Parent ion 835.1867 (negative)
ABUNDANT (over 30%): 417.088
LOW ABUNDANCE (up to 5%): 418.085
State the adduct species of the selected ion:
[2M-H]-
Q: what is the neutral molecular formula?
C20H20Cl2N4O2
Instrument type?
Bruker timsTOF Pro 2
Energy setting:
20 eV
Collision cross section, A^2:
284.6
